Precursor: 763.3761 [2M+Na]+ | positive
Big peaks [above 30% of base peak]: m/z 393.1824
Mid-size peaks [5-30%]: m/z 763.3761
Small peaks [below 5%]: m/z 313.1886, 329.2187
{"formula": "C18H30N2O4S", "smiles": "CC(=O)N1CC2(C1)C(C(=O)N1CC(C)(C)CC(C)(C)C1)CCS2(=O)=O", "instrument": "Bruker timsTOF Pro 2", "collision_energy": "stepped 20/40/60 eV", "ccs": "266.6"}
